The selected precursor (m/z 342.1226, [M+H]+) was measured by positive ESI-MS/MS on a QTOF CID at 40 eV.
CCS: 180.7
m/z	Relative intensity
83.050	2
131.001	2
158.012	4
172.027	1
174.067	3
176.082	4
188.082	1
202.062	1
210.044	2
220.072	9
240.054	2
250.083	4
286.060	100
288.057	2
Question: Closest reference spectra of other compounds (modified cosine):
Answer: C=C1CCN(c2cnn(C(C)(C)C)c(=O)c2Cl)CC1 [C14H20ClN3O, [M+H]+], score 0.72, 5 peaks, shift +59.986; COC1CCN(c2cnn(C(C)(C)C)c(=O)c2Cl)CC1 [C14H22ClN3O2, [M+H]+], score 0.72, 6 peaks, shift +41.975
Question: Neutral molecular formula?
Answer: C15H20ClN3O4
Question: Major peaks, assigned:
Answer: 286.060 C11H13ClN3O4+, 220.072 C10H10N3O3+, 176.082 C9H10N3O+
Question: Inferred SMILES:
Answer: c1(Cl)c(N2CC3COCC3(C(=O)OC(C)(C)C)C2)cn[nH]c1=O
